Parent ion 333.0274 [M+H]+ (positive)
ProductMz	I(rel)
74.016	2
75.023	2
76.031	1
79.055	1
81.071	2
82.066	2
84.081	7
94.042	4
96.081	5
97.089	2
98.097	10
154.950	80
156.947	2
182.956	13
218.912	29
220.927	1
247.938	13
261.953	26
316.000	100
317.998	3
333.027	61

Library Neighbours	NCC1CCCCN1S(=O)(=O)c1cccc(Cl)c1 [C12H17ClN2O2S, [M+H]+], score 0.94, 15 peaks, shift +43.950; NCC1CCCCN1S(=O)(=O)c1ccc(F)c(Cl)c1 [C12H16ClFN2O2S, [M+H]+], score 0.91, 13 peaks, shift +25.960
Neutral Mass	332.0194
Formula	C12H17BrN2O2S
Neutral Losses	H3N (ammonia) to 316.000
Smiles	NCC1CCCCN1S(=O)(=O)c1ccccc1Br
Instrument	Bruker timsTOF Pro 2
Collision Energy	stepped 20/40/60 eV
Ccs	162.8
